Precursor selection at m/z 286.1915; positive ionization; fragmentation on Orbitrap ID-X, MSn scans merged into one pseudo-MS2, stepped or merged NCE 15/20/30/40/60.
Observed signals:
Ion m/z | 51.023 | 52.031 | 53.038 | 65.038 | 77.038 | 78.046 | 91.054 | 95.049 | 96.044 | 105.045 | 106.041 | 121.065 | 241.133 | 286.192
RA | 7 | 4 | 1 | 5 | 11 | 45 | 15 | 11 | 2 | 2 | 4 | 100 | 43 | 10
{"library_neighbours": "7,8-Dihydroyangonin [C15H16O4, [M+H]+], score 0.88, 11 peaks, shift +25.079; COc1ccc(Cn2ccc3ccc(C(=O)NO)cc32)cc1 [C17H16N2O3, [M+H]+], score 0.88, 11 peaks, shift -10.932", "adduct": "[M+H]+", "formula": "C17H23N3O", "precursor_ion": "C17H24N3O+", "diagnostic_ions": "121.065 = methoxybenzyl, 91.054 = benzyl/tropylium, 77.038 = phenyl", "class": "Benzene and substituted derivatives / Benzylamines", "smiles": "COc1ccc(CN(CCN(C)C)c2ccccn2)cc1", "name": "Mepyramine"}
